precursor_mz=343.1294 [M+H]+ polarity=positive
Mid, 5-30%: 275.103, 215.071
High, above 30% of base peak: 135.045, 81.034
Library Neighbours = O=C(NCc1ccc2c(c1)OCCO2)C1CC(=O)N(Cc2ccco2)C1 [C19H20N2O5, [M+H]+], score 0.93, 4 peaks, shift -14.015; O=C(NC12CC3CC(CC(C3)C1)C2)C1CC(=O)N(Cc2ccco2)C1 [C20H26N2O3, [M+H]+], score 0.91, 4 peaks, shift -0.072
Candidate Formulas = C12H24Cl2N4O3 (-1.2 ppm), C18H18N2O5 (+1.6 ppm), C10H19F5N2O5 (+2.1 ppm); 76 CHNOPSFCl formulas within 10 ppm
Formula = C18H18N2O5
Precursor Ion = C18H19N2O5+
Fragments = 275.103 C14H15N2O4+, 215.071 C13H11O3+, 135.045 C8H7O2+, 81.034 C5H5O+
Smiles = O=C(NCc1ccc2c(c1)OCO2)C1CC(=O)N(Cc2ccco2)C1
Instrument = Bruker timsTOF Pro 2
Collision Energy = 20 eV
Ccs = 182.5
